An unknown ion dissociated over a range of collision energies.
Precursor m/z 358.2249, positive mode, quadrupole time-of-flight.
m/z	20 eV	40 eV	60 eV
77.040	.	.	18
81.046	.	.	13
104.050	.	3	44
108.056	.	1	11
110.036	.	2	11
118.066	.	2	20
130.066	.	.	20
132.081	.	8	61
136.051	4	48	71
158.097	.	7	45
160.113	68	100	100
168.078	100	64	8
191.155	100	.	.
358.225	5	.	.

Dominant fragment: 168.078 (C7H10N3O2+) at low energy, 160.113 (C11H14N+) at high energy.
Which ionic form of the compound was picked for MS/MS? [M+H]+. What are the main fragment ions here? 191.155 C12H19N2+; 168.078 C7H10N3O2+; 160.113 C11H14N+; 158.097 C11H12N+; 136.051 C6H6N3O+; 132.081 C9H10N+; 130.066 C9H8N+; 118.066 C8H8N+. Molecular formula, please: C19H27N5O2. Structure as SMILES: COCCn1ccc(NC(=O)N(C)C2CCCN(c3ccccc3)C2)n1.
